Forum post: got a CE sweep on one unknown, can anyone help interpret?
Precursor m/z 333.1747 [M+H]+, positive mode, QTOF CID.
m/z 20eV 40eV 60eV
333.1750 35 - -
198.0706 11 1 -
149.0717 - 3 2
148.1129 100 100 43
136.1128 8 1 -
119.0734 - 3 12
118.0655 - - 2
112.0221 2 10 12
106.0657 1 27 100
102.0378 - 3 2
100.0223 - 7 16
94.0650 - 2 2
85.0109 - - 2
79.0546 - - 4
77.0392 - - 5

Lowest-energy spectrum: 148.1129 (C10H14N+) on top. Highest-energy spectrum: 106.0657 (C7H8N+) on top.
1. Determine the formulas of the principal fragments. 198.0706 C8H12N3OS+; 148.1129 C10H14N+; 119.0734 C8H9N+; 112.0221 C5H6NS+; 106.0657 C7H8N+; 100.0223 C4H6NS+
2. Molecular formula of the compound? C17H24N4OS
3. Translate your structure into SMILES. CCCNc1ccc(CNC(=O)N(C)Cc2scnc2C)cc1
